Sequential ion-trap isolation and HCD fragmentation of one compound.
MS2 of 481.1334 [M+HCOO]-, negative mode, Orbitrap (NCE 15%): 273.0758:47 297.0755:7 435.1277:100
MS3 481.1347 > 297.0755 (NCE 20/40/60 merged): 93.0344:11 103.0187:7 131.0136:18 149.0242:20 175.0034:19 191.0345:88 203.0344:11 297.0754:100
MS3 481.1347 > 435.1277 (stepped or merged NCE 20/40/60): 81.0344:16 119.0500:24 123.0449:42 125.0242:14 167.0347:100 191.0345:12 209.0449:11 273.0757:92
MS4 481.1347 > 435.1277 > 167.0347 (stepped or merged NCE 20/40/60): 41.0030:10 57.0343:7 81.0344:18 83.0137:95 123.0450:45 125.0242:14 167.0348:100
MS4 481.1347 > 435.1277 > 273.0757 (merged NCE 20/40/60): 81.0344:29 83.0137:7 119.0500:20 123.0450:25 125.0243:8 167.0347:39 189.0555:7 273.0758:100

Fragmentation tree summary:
C22H25O12- -(C5H12O7)-> C17H13O5-
C22H25O12- -(CH2O2)-> C21H23O10- -(C13H16O6)-> C8H7O4-
C22H25O12- -(CH2O2)-> C21H23O10- -(C6H10O5)-> C15H13O5-
FORMULA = C21H24O10
CLASS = Flavonoid glycosides
NP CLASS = Shikimates and Phenylpropanoids / Flavonoids
SMILES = O=C(CCc1ccc(O)cc1)c1c(O)cc(OC2OC(CO)C(O)C(O)C2O)cc1O
NAME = Trilobatin
